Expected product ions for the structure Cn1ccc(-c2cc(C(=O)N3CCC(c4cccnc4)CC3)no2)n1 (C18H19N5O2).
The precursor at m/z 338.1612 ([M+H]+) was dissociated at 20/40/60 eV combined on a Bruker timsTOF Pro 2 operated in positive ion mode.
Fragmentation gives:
92.0507 (13, C6H6N+), 106.0662 (4, C7H8N+), 109.0408 (9, C5H5N2O+), 117.0585 (10, C8H7N+), 118.0659 (7, C8H8N+), 120.0818 (10, C8H10N+), 130.0662 (23, C9H8N+), 131.0736 (17, C9H9N+), 132.0815 (14, C9H10N+), 144.0818 (10, C10H10N+), 146.0972 (21, C10H12N+), 161.0727 (2, C9H9N2O+), 161.1080 (2, C10H13N2+), 176.0467 (4, C8H6N3O2+), 189.1030 (52, C11H13N2O+), 338.1626 (100, C18H20N5O2+)
